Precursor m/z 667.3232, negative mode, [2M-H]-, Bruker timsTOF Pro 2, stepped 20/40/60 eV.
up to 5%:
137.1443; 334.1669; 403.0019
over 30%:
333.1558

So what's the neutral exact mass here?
334.1641
So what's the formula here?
C16H22N4O4
